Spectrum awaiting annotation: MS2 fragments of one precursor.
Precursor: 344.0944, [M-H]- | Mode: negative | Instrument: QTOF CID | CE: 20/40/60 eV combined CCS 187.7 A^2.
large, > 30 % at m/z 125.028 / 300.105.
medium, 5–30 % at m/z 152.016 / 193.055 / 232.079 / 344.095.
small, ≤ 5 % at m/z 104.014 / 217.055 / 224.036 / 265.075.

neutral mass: 345.1013
precursor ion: C18H15FNO5-
fragments: 300.105 C17H15FNO3-, 232.079 C13H11FNO2-, 193.055 C10H8FNO2-, 152.016 C7H3FNO2-, 125.028 C6H4FNO-
neutral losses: CO2 (carbon dioxide) to 300.105
formula: C18H16FNO5
rdbe: 11
groups: carboxylic acid; amide; methoxy; benzene ring; aryl fluoride
smiles: COc1ccccc1Oc1ccc(NC(=O)C2(C(=O)O)CC2)cc1F
